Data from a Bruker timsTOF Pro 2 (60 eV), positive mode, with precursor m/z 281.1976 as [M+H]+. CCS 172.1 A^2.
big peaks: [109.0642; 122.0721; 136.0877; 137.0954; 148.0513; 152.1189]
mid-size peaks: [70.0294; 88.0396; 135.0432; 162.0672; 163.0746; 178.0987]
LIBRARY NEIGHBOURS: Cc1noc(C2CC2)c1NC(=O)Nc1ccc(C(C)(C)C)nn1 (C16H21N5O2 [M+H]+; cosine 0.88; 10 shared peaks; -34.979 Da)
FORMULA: C14H24N4O2
FRAGMENTS: 152.1189 C8H14N3+, 136.0877 C7H10N3+, 88.0396 C3H6NO2+
RDBE: 5
GROUPS: alcohol; urea
SMILES: N(C(=O)N(CCO)C(C)C)c1ccc(C(C)(C)C)nn1
